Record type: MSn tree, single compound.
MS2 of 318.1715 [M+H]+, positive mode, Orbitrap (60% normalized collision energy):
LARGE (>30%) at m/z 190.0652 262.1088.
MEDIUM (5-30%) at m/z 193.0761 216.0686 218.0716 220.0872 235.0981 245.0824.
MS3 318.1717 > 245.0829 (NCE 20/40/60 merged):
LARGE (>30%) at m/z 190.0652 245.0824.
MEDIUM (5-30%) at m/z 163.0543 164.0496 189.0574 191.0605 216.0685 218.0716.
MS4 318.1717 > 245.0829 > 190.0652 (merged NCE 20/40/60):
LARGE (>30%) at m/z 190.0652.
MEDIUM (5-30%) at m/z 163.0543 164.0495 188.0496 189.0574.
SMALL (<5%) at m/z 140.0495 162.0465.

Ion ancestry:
C19H20N5+ -(C4H11N)-> C15H9N4+ -(CHN3)-> C14H8N+
formula	C19H19N5
smiles	c1ccc2ccccc2c1-c1nn(C(C)(C)C)c2ncnc(N)c12
